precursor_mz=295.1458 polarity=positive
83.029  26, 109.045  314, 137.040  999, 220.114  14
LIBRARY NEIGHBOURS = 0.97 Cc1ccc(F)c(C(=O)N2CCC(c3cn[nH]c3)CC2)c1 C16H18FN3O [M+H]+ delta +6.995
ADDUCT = [M+H]+
FORMULA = C15H19FN2O3
SMILES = Cc1cc(C(=O)N2CCC(C)(NCC(=O)O)C2)ccc1F
INSTRUMENT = Bruker timsTOF Pro 2
COLLISION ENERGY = 40 eV
CCS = 168.8
